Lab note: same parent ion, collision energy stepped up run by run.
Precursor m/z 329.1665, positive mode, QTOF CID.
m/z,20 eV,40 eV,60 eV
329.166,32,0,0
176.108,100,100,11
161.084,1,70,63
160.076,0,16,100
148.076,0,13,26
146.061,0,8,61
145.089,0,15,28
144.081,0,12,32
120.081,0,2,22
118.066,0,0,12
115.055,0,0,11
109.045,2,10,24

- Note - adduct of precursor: [M+H]+
- Neutral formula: C19H21FN2O2
- Which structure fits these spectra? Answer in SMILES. COc1ccc2c(c1NCC(=O)NCc1ccc(F)cc1)CCC2
